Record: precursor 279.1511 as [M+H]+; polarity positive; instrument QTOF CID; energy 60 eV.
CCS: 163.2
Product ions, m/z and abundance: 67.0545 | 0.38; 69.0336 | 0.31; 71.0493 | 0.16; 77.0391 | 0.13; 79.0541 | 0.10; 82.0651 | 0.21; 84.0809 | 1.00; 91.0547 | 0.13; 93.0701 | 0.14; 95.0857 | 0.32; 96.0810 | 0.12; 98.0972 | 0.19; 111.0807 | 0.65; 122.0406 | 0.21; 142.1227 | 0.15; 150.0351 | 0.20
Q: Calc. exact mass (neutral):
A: 278.1431
Q: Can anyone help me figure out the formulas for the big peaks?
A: 150.0351 C8H5FNO+, 122.0406 C7H5FN+, 111.0807 C7H11O+, 95.0857 C7H11+, 84.0809 C5H10N+, 82.0651 C5H8N+, 69.0336 C4H5O+, 67.0545 C5H7+
Q: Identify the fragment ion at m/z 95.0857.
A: C7H11+
Q: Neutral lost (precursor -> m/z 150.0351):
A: C7H15NO
Q: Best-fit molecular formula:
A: C15H19FN2O2
Q: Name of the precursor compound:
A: 3-{1-[(6-fluoro-1,3-benzoxazol-2-yl)methyl]pyrrolidin-2-yl}propan-1-ol
Q: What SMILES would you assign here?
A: OCCCC1CCCN1Cc1nc2ccc(F)cc2o1
